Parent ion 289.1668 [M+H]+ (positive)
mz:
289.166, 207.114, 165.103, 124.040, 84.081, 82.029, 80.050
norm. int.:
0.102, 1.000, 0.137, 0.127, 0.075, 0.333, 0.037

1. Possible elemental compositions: C12H21FN4O3 (-0.9 ppm), C15H20N4O2 (+3.1 ppm), C10H21ClN8 (+6.1 ppm); 16 CHNOPSFCl formulas within 10 ppm
2. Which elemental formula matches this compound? C15H20N4O2
3. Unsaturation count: 8
4. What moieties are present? amide; pyrrolidine; pyrazole
5. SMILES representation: Cc1cnn(CC2CCCN2C(=O)c2c(C)noc2C)c1
6. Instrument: Bruker timsTOF Pro 2
7. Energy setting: stepped 20/40/60 eV
8. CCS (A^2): 168.5
